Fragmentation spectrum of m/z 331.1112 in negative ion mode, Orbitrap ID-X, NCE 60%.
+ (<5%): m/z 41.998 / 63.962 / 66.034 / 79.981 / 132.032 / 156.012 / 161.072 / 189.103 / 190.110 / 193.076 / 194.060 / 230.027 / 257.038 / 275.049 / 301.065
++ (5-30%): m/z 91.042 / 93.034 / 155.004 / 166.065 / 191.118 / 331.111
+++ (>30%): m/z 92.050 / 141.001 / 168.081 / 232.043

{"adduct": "[M-H]-", "neutral_mass": "332.1195", "precursor_ion": "C17H19N2O3S-", "fragments": "232.043 C12H10NO2S-, 191.118 C11H15N2O-, 141.001 C6H5O2S-, 92.050 C6H6N-, 91.042 C6H5N-", "formula": "C17H20N2O3S", "smiles": "CCC(C)NC(=O)c1ccccc1NS(=O)(=O)c1ccccc1"}
